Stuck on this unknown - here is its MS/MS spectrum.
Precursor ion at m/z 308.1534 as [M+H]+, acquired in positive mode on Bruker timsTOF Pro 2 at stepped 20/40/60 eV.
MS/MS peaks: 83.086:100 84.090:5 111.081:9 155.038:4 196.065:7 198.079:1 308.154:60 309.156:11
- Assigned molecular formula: C16H22ClN3O
- Give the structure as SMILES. N1(C(=O)C2(CC)CCC2)CCN(c2ccc(Cl)cn2)CC1
